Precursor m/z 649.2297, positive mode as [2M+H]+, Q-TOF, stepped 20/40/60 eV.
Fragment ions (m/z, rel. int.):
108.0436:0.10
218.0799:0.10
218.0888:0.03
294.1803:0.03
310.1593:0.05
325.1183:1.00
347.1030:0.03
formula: C18H16N2O4
name: 2-{[4-(4-methyl-1H-pyrrole-3-amido)naphthalen-1-yl]oxy}acetic acid
smiles: Cc1c[nH]cc1C(=O)Nc1ccc(OCC(=O)O)c2ccccc12
